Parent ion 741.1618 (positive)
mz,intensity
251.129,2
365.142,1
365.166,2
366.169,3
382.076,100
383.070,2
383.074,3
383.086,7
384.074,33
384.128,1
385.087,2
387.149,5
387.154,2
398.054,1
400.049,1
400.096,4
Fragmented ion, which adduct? [2M+Na]+. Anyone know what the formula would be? C15H19ClFN3O2S. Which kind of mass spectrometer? Bruker timsTOF Pro 2. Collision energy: 40 eV. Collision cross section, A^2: 260.7.
